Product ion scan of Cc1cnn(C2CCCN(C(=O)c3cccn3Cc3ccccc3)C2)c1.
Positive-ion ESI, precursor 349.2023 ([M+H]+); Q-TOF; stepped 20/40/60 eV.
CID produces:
Tall (above 30% of base peak): 91.0549 [C7H7+]; 184.0765 [C12H10NO+]
Medium (5-30%): 167.0735 [C12H9N+]; 192.1140 [C10H14N3O+]; 349.2030 [C21H25N4O+]
Short (below 5%): 156.0813 [C11H10N+]; 166.0658 [C12H8N+]; 183.0685
CCS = 175.0
